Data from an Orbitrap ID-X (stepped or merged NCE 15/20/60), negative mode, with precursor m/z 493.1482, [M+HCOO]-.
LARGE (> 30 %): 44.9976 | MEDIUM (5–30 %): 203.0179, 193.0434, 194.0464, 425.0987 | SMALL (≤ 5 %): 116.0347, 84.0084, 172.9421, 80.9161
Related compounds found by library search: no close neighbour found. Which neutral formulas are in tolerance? C18H16F4N10 (+1.0 ppm), C17H23F3N6O3S (-1.0 ppm), C19H26F6O3S (-1.5 ppm), C19H33Cl2F2O3P (-2.8 ppm); 130 CHNOPSFCl formulas within 5 ppm. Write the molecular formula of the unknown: C17H23F3N6O3S. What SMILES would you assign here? O=S(=O)(N1CCCCCC1)N1CCC(COc2ccc3nnc(C(F)(F)F)n3n2)C1.
